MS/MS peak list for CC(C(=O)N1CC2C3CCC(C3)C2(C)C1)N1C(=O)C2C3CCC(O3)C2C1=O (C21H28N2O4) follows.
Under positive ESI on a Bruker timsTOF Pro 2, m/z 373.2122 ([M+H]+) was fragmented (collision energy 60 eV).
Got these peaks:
70.0291 [9] C3H4NO+, 77.0388 [16] C6H5+, 79.0545 [52] C6H7+, 95.0495 [31] C6H7O+, 97.0652 [32] C6H9O+, 107.0496 [33] C7H7O+, 123.0448 [31] C7H7O2+, 150.0556 [17] C8H8NO2+, 152.1442 [67] C10H18N+, 166.0869 [13] C9H12NO2+, 176.0716 [15] C10H10NO2+, 194.0822 [100] C10H12NO3+
CCS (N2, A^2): 187.2
